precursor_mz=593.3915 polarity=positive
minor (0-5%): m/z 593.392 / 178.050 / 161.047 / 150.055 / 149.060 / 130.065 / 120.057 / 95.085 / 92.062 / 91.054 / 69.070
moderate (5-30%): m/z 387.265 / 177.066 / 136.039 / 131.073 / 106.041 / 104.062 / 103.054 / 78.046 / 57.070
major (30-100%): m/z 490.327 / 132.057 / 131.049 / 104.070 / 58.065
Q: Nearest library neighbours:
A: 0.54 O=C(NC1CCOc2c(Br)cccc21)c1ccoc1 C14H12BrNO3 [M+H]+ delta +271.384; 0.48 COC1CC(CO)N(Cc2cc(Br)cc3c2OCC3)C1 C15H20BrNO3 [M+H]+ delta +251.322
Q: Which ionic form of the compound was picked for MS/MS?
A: [M+H]+
Q: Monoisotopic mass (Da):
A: 592.3836
Q: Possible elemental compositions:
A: C31H52N4O7 (+1.1 ppm), C25H53F4N6O3P (-1.8 ppm), C33H57N2O3PS (+2.5 ppm); 98 CHNOPSFCl formulas within 5 ppm
Q: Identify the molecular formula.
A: C31H52N4O7
Q: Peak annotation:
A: 490.327 C27H44N3O5+; 387.265 C23H35N2O3+; 104.070 C4H10NO2+; 78.046 C6H6+; 58.065 C3H8N+
Q: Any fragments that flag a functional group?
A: 91.054 = benzyl/tropylium, 58.065 = dimethyliminium, 57.070 = butyl cation
Q: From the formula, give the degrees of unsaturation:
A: 8
Q: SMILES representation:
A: C(OC(=O)CN(C)C)C(NC(=O)CCCCCCCCCCCCC)C(OC(=O)CN(C)C)c1ccc([N+](=O)[O-])cc1
Q: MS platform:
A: Orbitrap ID-X, MSn scans merged into one pseudo-MS2
Q: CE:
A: merged NCE 15/20/40/60
